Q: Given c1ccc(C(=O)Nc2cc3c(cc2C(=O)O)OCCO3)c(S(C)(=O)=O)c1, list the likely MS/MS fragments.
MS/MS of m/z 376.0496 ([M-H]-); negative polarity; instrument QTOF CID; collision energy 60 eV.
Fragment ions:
63.9628(131) "O2S-", 78.9857(238) "CH3O2S-",
93.0343(150) "C6H5O-", 94.0293(282),
103.9572(90), 108.0030(67) "C6H4S-",
117.0346(76) "C8H5O-", 122.0251(651) "C6H4NO2-",
133.0290(149) "C8H5O2-", 135.9973(64) "C7H4OS-",
163.9940(68) "C8H4O2S-", 180.9966(1000) "C8H5O3S-"
Ion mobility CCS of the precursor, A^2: 187.7
